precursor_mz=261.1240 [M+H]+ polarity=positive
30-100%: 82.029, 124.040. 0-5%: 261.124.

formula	C14H16N2O3
fragments	124.040 C6H6NO2+; 82.029 C4H4NO+
rdbe	8
smiles	CCOc1ccccc1NC(=O)c1c(C)noc1C
instrument	Bruker timsTOF Pro 2
collision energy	20/40/60 eV combined
ccs	155.6
